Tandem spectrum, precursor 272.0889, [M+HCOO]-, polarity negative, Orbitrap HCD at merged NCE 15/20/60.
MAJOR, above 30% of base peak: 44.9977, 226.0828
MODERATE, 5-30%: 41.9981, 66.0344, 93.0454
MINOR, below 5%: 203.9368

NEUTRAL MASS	227.0906
FORMULA	C9H13N3O4
FRAGMENTS	226.0828 C9H12N3O4-; 93.0454 C5H5N2-; 41.9981 CNO-
NEUTRAL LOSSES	CH2O2 (formic acid from the adduct) to 226.0828
SMILES	Nc1ccn(C2CC(O)C(CO)O2)c(=O)n1
